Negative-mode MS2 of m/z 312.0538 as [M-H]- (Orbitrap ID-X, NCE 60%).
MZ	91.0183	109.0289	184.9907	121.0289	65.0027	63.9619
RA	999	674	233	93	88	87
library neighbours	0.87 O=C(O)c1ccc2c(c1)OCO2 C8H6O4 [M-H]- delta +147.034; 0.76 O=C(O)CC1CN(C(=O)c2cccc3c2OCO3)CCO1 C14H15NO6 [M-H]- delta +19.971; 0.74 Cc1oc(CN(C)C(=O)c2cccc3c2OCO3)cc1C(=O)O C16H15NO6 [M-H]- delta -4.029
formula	C13H15NO6S
fragments	184.9907 C7H5O4S-; 121.0289 C7H5O2-; 109.0289 C6H5O2-; 91.0183 C6H3O-; 65.0027 C4HO-; 63.9619 O2S-
groups	carboxylic acid, sulfonamide, benzene ring, pyrrolidine
smiles	CC1CCC(C(=O)O)N1S(=O)(=O)c1ccc2c(c1)OCO2
